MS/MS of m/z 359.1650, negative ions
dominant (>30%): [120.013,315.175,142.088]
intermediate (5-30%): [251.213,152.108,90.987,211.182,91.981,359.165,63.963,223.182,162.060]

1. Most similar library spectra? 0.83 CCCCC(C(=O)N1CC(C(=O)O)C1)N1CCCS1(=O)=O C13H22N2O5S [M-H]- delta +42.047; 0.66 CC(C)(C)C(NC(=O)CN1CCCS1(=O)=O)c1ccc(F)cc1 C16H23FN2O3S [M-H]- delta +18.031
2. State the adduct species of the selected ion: [M-H]-
3. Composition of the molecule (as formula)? C16H28N2O5S
4. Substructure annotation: carboxylic acid; amide; sulfonamide; pyrrolidine
5. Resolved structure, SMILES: CCCCC(C(=O)N1CC(C)C(C)(C(=O)O)C1)N1CCCS1(=O)=O
6. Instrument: Bruker timsTOF Pro 2
7. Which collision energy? 40 eV
8. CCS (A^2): 183.9
